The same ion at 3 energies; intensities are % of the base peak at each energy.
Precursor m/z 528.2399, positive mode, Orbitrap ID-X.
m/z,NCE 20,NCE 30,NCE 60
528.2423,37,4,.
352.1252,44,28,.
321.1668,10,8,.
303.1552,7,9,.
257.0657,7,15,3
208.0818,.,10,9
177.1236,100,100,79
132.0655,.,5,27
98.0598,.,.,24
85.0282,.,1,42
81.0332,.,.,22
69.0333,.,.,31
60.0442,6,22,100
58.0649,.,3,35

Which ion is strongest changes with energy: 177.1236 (C7H17N2O3+) at the low end, 60.0442 (C2H6NO+) at the high end.
{"adduct": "[M+H]+", "fragments": "352.1252 C13H22NO10+, 257.0657 C11H13O7+, 177.1236 C7H17N2O3+, 132.0655 C5H10NO3+, 98.0598 C5H8NO+, 85.0282 C4H5O2+, 81.0332 C5H5O+, 69.0333 C4H5O+", "formula": "C20H37N3O13", "class": "Organic oxygen compounds > Organooxygen compounds > Carbohydrates and carbohydrate conjugates", "smiles": "CNC1CC(N)C(O)C(OC2OC(CO)C(O)C3OC4(OC(C(N)CO)C(O)C(O)C4O)OC23)C1O", "name": "hygromycin b"}
